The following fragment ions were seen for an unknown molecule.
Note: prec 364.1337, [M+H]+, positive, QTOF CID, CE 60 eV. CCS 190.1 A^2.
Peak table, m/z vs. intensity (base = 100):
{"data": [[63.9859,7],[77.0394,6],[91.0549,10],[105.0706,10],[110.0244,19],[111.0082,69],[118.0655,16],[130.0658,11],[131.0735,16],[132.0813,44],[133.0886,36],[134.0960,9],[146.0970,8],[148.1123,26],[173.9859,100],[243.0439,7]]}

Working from [M+H]+: M = 364.1337 - 1.0073 = 363.1264 Da.
Elemental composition C17H21N3O4S (+3.2 ppm, RDBE 9), picked from 95 formulas within 10 ppm.
Interpreting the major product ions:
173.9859 C5H4NO4S+, loss of C12H18N2
148.1123 C10H14N+, loss of C7H8N2O4S
133.0886 C9H11N+, loss of C8H11N2O4S
132.0813 C9H10N+, loss of C8H12N2O4S
131.0735 C9H9N+, loss of C8H13N2O4S
118.0655 C8H8N+, loss of C9H14N2O4S
110.0244 C5H4NO2+, loss of C12H18N2O2S
Observed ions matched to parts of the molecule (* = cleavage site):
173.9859 *C(=O)c1ccc(S(N)(=O)=O)o1
118.0655 *N(*)c1cccc(C)c1C
The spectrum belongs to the C17H21N3O4S compound Cc1cccc(N2CCN(C(=O)c3ccc(S(N)(=O)=O)o3)CC2)c1C.
